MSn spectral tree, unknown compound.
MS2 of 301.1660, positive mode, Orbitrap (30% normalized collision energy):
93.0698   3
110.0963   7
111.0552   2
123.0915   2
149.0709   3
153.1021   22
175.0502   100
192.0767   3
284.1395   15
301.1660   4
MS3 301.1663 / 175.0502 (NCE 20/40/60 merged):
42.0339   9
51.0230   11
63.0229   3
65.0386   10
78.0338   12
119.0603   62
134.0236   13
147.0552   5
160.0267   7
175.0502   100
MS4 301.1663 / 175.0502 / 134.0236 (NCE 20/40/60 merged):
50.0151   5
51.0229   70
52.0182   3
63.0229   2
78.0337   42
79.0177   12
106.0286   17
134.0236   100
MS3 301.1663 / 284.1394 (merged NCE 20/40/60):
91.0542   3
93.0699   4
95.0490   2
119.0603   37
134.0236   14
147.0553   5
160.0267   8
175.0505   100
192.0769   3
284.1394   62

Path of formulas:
C16H21N4O2+, minus C7H14N2 gives C9H7N2O2+, minus C2H3N gives C7H4NO2+
C16H21N4O2+, minus H3N gives C16H18N3O2+
Identify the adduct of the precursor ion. [M+H]+
Which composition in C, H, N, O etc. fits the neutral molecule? C16H20N4O2
What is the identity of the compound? 2-[3-(1-methyl-1H-pyrazol-4-yl)furan-2-carbonyl]-octahydrocyclopenta[c]pyrrol-3a-amine
Canonical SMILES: Cn1cc(-c2ccoc2C(=O)N2CC3CCCC3(N)C2)cn1
